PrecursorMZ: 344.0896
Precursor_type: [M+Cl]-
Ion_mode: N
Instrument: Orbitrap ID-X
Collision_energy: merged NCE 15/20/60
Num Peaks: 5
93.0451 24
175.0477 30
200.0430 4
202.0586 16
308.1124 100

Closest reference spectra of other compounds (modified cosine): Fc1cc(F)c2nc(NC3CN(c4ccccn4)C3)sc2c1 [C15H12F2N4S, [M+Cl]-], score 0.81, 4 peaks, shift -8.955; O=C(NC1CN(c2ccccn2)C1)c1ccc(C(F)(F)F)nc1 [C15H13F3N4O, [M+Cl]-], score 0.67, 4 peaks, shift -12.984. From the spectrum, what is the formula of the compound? C14H14F3N5. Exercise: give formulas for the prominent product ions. 308.1124 C14H13F3N5-. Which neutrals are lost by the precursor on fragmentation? ClH (hydrogen chloride) to 308.1124. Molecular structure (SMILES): Cc1nc(NC2CN(c3ccccn3)C2)cc(C(F)(F)F)n1.
